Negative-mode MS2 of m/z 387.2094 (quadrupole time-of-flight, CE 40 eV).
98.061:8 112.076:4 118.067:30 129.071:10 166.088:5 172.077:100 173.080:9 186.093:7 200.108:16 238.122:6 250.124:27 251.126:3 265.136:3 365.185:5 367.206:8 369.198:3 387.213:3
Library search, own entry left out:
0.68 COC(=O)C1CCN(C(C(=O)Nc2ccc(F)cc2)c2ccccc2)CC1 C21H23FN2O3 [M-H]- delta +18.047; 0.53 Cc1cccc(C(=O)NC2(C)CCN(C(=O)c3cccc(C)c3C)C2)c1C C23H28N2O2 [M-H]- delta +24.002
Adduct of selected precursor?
[M-H]-
Formulas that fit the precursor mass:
C13H31F2N6O3P (+0.9 ppm), C22H29FN2O3 (+1.2 ppm), C20H31F3N2S (+1.7 ppm), C14H33FN4O5S (+2.9 ppm), C17H27F3N6O (-8.2 ppm); 66 CHNOPSFCl formulas within 10 ppm
Identify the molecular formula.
C22H29FN2O3
Write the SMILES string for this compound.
CC(C)C(F)C(=O)NCC1(O)CCN(C(=O)c2ccc3c(c2)CCC=C3)CC1
